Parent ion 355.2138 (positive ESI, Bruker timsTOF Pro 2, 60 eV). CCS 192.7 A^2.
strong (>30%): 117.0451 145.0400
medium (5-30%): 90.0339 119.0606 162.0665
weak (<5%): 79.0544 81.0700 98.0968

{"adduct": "[M+H]+", "formula": "C20H26N4O2", "smiles": "CC1(CC(=O)NC2CCCCC2NC(=O)c2cnc3cc[nH]c3c2)CC1"}
